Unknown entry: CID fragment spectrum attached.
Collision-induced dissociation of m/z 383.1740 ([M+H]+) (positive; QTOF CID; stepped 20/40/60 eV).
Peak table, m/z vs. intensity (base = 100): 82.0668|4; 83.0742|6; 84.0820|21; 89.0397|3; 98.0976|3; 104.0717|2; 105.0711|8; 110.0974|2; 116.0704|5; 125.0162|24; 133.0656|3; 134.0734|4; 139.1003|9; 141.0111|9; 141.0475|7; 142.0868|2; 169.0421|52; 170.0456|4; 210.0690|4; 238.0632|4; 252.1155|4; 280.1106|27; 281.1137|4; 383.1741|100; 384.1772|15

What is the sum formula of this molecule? C19H27ClN2O4. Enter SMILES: CCN(CC(=O)O)C1CCN(C(=O)C(C)Oc2ccc(Cl)cc2C)CC1.
